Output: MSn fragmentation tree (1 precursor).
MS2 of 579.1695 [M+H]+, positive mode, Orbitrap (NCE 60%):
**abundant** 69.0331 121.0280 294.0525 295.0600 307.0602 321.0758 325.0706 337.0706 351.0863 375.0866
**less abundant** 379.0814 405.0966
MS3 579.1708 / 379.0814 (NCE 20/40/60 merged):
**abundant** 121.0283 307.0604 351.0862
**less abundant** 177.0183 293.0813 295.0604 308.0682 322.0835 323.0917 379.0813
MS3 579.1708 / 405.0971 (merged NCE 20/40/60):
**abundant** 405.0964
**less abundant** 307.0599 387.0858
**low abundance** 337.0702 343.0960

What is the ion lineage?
C27H31O14+, minus C6H16O7 gives C21H15O7+
C27H31O14+, minus C4H14O7 gives C23H17O7+
Question: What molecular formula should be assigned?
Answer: C27H30O14
Question: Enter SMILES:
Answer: C1(CO)OC(c2c(O)c(C3OC(C)C(O)C(O)C3O)c(O)c3c(=O)cc(-c4ccc(O)cc4)oc23)C(O)C(O)C1O
Question: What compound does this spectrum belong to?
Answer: Isoviolanthin
Question: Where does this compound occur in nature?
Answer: Angiopteris evecta
